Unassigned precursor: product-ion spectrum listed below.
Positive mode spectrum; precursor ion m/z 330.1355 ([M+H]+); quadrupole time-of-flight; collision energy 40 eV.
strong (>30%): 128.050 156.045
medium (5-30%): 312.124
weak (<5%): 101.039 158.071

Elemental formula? C19H15N5O. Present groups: amide, benzene ring, pyridine. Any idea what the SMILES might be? Cn1cnc(-c2cccc(NC(=O)c3cccc4cccnc34)c2)n1.
